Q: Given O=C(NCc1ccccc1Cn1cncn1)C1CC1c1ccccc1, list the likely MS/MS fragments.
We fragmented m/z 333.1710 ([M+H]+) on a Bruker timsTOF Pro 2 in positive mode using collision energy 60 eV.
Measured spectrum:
[77.0394,6];[91.0550,26];[93.0707,11];[115.0549,42];[117.0704,31];[120.0812,21];[127.0547,100]
